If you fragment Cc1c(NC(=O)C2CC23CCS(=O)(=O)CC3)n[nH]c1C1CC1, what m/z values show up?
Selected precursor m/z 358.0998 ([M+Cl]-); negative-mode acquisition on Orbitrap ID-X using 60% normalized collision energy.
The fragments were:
63.9620:50[O2S-] 64.9698:23[HO2S-] 93.0704:2[C7H9-] 121.0652:4[C8H9O-] 136.0875:100[C7H10N3-] 162.0668:25[C8H8N3O-] 190.0982:3[C10H12N3O-] 256.1453:2[C15H18N3O-] 258.1610:5[C15H20N3O-]
